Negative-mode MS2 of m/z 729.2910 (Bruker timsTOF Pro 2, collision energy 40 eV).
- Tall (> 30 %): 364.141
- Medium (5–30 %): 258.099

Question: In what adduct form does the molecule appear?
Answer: [2M-H]-
Question: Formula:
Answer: C19H19N5O3
Question: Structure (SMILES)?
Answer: COc1ccc(CN2CCC(NC(=O)c3ccc4[nH]nnc4c3)C2=O)cc1
